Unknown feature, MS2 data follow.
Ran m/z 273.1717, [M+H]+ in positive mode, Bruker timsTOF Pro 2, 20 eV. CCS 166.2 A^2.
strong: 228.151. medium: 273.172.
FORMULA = C15H20N4O
SMILES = CCC(Nc1cc(C)n(-c2ccc(C)cc2)n1)C(N)=O
